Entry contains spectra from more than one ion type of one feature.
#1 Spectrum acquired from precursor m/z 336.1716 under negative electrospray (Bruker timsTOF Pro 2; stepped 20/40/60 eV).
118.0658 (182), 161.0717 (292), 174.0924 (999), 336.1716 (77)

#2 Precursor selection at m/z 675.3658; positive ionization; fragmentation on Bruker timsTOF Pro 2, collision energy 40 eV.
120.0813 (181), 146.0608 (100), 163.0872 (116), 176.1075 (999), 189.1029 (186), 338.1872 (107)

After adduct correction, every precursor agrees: 337.1789 from 336.1716 as [M-H]-; 337.1793 from 675.3658 as [2M+H]+.
Formula	C20H23N3O2
Fragments	from the [2M+H]+ precursor, 338.1872 C20H24N3O2+, 189.1029 C11H13N2O+, 176.1075 C11H14NO+, 163.0872 C9H11N2O+, 120.0813 C8H10N+
Smiles	CCC(=O)Nc1ccc(C(C)NC(=O)N2Cc3ccccc3C2)cc1
